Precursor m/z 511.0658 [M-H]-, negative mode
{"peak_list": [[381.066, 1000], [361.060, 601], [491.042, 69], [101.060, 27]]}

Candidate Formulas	C24H16Cl2F2N6O (0.0 ppm), C13H14F6N6O9 (+0.8 ppm), C23H15F6N2O3P (+1.2 ppm), C19H16Cl2F6N6 (+2.6 ppm); 332 CHNOPSFCl formulas within 5 ppm
Formula	C24H16Cl2F2N6O
Smiles	CC1=C(C(=O)Nc2cc3cn[nH]c3cc2F)C(c2ccc(Cl)cc2F)N=C(c2ccnc(Cl)c2)N1
Instrument	Orbitrap ID-X
Collision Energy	NCE 20
